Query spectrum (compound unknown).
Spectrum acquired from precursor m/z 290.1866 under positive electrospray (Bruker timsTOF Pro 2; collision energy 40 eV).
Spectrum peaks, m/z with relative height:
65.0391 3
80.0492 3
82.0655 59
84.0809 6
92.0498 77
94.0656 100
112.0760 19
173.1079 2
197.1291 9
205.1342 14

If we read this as [M+H]+, the neutral should be 290.1866 - 1.0073 = 289.1793 Da.
formula_candidates=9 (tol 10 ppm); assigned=C16H23N3O2; error=+1.0 ppm; rdbe=7
My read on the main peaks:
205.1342 C12H17N2O+, loss of C4H7NO
197.1291 C10H17N2O2+, loss of C6H7N
112.0760 C6H10NO+, loss of C10H14N2O
94.0656 C6H8N+, loss of C10H16N2O2
92.0498 C6H6N+, loss of C10H18N2O2
84.0809 C5H10N+, loss of C11H14N2O2; tetrahydropyridinium (piperidine type)
82.0655 C5H8N+, loss of C11H16N2O2
80.0492 C5H6N+, loss of C11H18N2O2
65.0391 C5H5+, loss of C11H19N3O2
Proposed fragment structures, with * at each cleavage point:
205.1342 *C(O)C1CCN(Cc2cccnc2)CC1
197.1291 *N1CCC(C(O)C(=O)NC2CC2)CC1
112.0760 *C(O)C1CCN(*)CC1
94.0656 *Cc1cccnc1
These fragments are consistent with N-cyclopropyl-2-hydroxy-2-{1-[(pyridin-3-yl)methyl]piperidin-4-yl}acetamide, C16H23N3O2 (O=C(NC1CC1)C(O)C1CCN(Cc2cccnc2)CC1).
